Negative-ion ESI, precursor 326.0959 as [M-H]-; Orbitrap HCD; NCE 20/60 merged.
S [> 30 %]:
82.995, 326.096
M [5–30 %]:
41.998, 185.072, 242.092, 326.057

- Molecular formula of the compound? C17H17N3O2S
- SMILES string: CC(=NNC(=O)c1cccs1)c1cccc(NC(=O)C2CC2)c1
